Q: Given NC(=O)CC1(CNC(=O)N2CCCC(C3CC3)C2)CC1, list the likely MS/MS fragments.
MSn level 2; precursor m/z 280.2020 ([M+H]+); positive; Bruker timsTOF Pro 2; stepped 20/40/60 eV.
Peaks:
**intense (30-100%)** 110.097 [C7H12N+] 126.128 [C8H16N+] 152.107 [C9H14NO+] 155.082 [C7H11N2O2+]
**moderate (5-30%)** 67.055 [C5H7+] 70.066 [C4H8N+] 79.055 [C6H7+] 81.070 [C6H9+] 110.061 [C6H8NO+] 111.093 [C6H11N2+] 112.076 [C6H10NO+] 123.081 [C8H11O+] 124.113 [C8H14N+] 280.202 [C15H26N3O2+]
